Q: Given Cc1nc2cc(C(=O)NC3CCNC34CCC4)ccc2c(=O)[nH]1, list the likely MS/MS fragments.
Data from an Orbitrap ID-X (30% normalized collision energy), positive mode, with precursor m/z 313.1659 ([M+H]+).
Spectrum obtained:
110.096 100
187.050 89
313.166 36
284.139 29
204.077 17
296.140 15
81.070 5
82.065 4
93.070 3
256.145 3
